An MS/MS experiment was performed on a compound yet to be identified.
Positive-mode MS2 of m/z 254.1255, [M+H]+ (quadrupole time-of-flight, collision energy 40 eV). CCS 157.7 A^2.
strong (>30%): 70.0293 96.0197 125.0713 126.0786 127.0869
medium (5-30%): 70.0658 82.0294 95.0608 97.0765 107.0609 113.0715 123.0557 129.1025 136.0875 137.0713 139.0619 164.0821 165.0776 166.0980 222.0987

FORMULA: C10H15N5O3
SMILES: COCCN1CCN(C(=O)c2c[nH]nn2)CC1=O
